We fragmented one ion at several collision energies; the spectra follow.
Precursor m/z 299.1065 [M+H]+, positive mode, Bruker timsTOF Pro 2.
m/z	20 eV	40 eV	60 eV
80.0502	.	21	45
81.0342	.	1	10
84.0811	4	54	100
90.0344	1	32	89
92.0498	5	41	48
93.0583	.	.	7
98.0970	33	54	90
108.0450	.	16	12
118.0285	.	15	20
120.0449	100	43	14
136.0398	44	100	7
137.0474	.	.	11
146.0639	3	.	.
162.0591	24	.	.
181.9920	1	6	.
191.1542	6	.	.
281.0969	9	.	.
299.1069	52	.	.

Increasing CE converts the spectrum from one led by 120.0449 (C7H6NO+) to one led by 84.0811 (C5H10N+).
1. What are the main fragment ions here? 162.0591 C6H12NO2S+, 137.0474 C7H7NO2+, 136.0398 C7H6NO2+, 120.0449 C7H6NO+, 118.0285 C7H4NO+, 108.0450 C6H6NO+, 98.0970 C6H12N+, 92.0498 C6H6N+
2. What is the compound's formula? C13H18N2O4S
3. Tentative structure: CC1CCCN(S(=O)(=O)Nc2cccc(C(=O)O)c2)C1
